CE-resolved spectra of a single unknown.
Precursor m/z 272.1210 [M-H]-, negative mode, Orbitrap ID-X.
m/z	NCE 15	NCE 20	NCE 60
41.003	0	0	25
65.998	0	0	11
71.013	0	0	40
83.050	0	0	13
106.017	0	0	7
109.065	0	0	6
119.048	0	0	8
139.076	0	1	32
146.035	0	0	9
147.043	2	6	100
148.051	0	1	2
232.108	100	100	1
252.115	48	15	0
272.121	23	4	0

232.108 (C12H14N3O2-) is most intense at low collision energy but is overtaken by 147.043 (C7H5N3O-) at high collision energy.
Formula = C12H17F2N3O2
Smiles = O1CCC(CC(=O)Nc2c(C(F)F)n[nH]c2C)CC1
